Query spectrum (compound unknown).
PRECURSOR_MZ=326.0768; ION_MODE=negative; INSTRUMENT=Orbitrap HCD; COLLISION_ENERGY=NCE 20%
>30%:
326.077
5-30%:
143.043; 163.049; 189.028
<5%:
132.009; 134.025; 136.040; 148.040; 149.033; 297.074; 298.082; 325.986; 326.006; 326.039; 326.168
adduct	[M-H]-
formula	C14H12F3N3O3
smiles	Cc1cc(C(F)(F)F)nn1CC(=O)Nc1ccc2c(c1)OCO2
